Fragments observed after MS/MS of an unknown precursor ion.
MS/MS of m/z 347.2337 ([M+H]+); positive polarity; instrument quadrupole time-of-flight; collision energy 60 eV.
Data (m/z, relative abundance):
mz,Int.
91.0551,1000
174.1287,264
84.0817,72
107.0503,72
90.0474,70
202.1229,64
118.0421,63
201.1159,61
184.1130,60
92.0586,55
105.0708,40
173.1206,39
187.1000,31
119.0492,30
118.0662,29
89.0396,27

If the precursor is [M+H]+, then M = 347.2337 - 1.0073 = 346.2264 Da.
The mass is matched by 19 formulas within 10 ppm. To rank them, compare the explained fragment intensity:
C20H30N2O3 +2.3 ppm, 98%
C18H27FN6 -4.9 ppm, 84%
C14H31N6O2P +5.2 ppm, 81%
C13H27FN8O2 +6.7 ppm, 81%
Alternative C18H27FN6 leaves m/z 107.0503 unexplained; C20H30N2O3 annotates it as C7H7O+.
Fragment-based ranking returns C20H30N2O3; error = +2.3 ppm, RDBE = 7.
Main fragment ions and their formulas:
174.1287 C12H16N+, loss of C8H15NO3
107.0503 C7H7O+, loss of C13H24N2O2
91.0551 C7H7+, loss of C13H24N2O3; benzyl/tropylium
90.0474 C7H6+, loss of C13H25N2O3
84.0817 C5H10N+, loss of C15H21NO3; tetrahydropyridinium (piperidine type)
The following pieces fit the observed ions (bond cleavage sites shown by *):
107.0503 *C(=O)c1ccc(*)cc1
91.0551 *Cc1ccc(*)cc1
90.0474 *Cc1ccc(*)cc1
84.0817 *N1CCCCC1
It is 4-[1-({[4-(piperidine-1-carbonyl)phenyl]methyl}amino)ethyl]oxan-4-ol, C20H30N2O3; SMILES string c1cc(CNC(C)C2(O)CCOCC2)ccc1C(=O)N1CCCCC1.
